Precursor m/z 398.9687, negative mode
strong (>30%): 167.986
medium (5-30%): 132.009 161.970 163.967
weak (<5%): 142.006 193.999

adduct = [M+Cl]-
formula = C14H9Cl2F3N2O2
instrument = Orbitrap ID-X
collision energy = NCE 60
